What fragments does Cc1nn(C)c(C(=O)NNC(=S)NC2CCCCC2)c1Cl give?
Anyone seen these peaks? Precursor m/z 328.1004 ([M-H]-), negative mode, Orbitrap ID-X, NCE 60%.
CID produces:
strong (>30%): 57.009 [CHN2O-] 87.995 129.022 [C5H6ClN2-] 187.038 [C6H8ClN4O-]
medium (5-30%): 57.975 [CNS-] 71.978 [CN2S-] 123.092
